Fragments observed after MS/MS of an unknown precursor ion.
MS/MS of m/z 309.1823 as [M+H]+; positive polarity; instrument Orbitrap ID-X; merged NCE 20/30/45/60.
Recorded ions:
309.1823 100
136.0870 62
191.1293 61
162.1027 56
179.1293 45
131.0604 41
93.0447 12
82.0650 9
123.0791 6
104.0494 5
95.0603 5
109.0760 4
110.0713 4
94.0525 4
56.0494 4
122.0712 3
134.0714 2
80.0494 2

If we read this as [M+H]+, the neutral should be 309.1823 - 1.0073 = 308.1750 Da.
12 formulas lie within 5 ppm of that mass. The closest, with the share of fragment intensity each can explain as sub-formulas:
C17H20N6 +0.3 ppm, 100%
C13H25FN2O5 +0.9 ppm, 4%
C9H24N8O2S +2.4 ppm, 11%
C14H21FN6O -3.5 ppm, 100%
C16H24N2O4 +4.6 ppm, 26%
Candidate C17H20N6 preferred (+0.3 ppm, RDBE 11); candidates such as C14H21FN6O achieve the same coverage only with more heteroatom kinds.
Main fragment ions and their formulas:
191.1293 C10H15N4+, loss of C7H6N2
179.1293 C9H15N4+, loss of C8H6N2
162.1027 C9H12N3+, loss of C8H9N3
136.0870 C7H10N3+, loss of C10H11N3
131.0604 C8H7N2+, loss of C9H14N4
Candidate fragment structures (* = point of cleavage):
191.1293 *CN1CCN(c2ccnc(C)n2)CC1
179.1293 *N1CCN(c2ccnc(C)n2)CC1
162.1027 *CCN(CC*)c1ccnc(C)n1
131.0604 *Cc1nc2ccccc2[nH]1
This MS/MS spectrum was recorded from Cc1nccc(N2CCN(Cc3nc4ccccc4[nH]3)CC2)n1, which has the formula C17H20N6.
